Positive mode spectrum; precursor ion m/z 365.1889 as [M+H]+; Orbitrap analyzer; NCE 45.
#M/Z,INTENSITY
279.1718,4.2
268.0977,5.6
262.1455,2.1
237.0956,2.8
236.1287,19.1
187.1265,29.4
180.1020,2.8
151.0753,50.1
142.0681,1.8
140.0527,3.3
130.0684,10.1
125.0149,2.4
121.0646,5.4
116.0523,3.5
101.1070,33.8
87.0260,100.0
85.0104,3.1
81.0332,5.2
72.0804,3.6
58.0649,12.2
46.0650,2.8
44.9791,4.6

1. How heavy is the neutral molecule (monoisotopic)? 364.1821
2. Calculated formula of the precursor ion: C19H29N2O3S+
3. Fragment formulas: 151.0753 C9H11O2+; 101.1070 C5H13N2+; 87.0260 C4H7S+
4. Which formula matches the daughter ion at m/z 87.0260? C4H7S+
5. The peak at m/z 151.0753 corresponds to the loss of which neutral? C10H18N2OS
6. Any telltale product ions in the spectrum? 121.0646 = methoxybenzyl
7. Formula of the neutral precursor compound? C19H28N2O3S
8. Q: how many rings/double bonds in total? 7
9. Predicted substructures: amide, methoxy, tertiary amine, thioether, benzene ring
10. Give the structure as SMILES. C1CN(C(=O)Cc2ccc(OC)c(OC)c2)CCN(C2CCSC2)C1
